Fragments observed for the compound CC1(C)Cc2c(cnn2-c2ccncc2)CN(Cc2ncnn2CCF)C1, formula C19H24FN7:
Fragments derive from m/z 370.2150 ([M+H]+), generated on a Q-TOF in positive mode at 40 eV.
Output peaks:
- DOMINANT, over 30%: 212.119 / 255.161
- INTERMEDIATE, 5 to 30%: 172.088 / 184.087 / 226.134 / 370.214
- MINOR, up to 5%: 145.076 / 157.067 / 186.103 / 197.094 / 214.133 / 238.133 / 241.144
Collision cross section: 190.1
